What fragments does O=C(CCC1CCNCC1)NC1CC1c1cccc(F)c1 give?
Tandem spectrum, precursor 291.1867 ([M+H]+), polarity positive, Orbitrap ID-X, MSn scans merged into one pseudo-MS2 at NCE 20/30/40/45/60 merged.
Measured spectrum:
# ABUNDANT, above 30% of base peak
122.0963 [C8H12N+], 140.1069 [C8H14NO+], 291.1871 [C17H24FN2O+]
# LESS ABUNDANT, 5-30%
55.0542 [C4H7+], 56.0494 [C3H6N+], 82.0649 [C5H8N+], 95.0854 [C7H11+], 96.0807 [C6H10N+], 109.0448 [C7H6F+], 115.0542 [C9H7+], 135.0604 [C9H8F+], 152.0870 [C9H11FN+]
